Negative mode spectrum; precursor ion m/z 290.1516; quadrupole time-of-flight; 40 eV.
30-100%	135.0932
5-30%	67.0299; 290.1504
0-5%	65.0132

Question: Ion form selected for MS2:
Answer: [M-H]-
Question: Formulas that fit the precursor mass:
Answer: C8H21N9OS (-0.3 ppm), C15H21N3O3 (+2.0 ppm), C13H23F2N3S (+2.8 ppm), C13H26NO4P (-3.7 ppm); 14 CHNOPSFCl formulas within 10 ppm
Question: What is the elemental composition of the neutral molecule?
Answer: C15H21N3O3
Question: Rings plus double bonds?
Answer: 7
Question: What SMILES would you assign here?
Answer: C1CCCC1(NC(=O)c1ccn(C2CCCC2)n1)C(=O)O
Question: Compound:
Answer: 1-(1-cyclopentyl-1H-pyrazole-3-amido)cyclopentane-1-carboxylic acid
